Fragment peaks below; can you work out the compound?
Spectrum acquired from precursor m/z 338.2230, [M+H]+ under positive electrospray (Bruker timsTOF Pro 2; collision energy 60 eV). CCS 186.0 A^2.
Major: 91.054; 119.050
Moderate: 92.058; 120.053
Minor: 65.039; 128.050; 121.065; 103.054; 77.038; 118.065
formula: C21H27N3O
smiles: Cc1cccc(C(=O)Nc2ccc(CCN3CCN(C)CC3)cc2)c1
